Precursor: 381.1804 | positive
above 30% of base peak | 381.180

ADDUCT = [M+H]+
NEUTRAL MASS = 380.1736
CANDIDATE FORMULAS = C14H25F5N2O4 (-0.9 ppm), C22H24N2O4 (-1.3 ppm), C13H23F3N8S (+3.4 ppm), C15H30ClN4O3P (-3.4 ppm), C11H25F4N6O2P (+4.9 ppm); 42 CHNOPSFCl formulas within 5 ppm
FORMULA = C22H24N2O4
INSTRUMENT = Orbitrap ID-X
COLLISION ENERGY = 20% (normalized)
